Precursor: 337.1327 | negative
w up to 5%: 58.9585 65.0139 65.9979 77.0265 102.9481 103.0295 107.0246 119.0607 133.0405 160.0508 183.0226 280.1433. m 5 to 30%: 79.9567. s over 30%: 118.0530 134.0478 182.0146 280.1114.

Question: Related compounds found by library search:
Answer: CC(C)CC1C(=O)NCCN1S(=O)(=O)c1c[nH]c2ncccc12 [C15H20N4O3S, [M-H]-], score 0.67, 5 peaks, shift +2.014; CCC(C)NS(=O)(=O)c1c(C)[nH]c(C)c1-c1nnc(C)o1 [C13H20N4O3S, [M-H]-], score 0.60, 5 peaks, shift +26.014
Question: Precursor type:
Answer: [M-H]-
Question: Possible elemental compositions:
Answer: C15H25ClF2N2S (+1.4 ppm), C15H22N4O3S (-3.8 ppm), C15H28ClO4P (-4.1 ppm); 25 CHNOPSFCl formulas within 5 ppm
Question: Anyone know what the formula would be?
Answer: C15H22N4O3S
Question: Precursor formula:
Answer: C15H21N4O3S-
Question: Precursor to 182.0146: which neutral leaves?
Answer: C8H15N2O
Question: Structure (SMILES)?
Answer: Cc1nnc(-c2c(C)[nH]c(C)c2S(=O)(=O)N2CCCC(C)C2)o1
Question: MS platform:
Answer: Orbitrap ID-X
Question: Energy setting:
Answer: NCE 60
